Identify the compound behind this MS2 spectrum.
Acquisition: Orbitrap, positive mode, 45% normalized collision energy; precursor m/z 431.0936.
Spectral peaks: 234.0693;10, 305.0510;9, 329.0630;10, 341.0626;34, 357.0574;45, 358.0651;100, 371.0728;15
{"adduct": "[M+H]+", "fragments": "371.0728 C18H16ClN4OS+, 357.0574 C17H14ClN4OS+, 341.0626 C17H14ClN4S+, 329.0630 C16H14ClN4S+, 234.0693 C11H12N3OS+", "formula": "C20H19ClN4O3S", "rdbe": "13", "groups": "ester, alcohol, methoxy, benzene ring, thiophene, aryl chloride", "smiles": "c12nnc(C)n1-c1sc(CO)c(C)c1C(c1ccc(Cl)cc1)=NC2CC(=O)OC"}
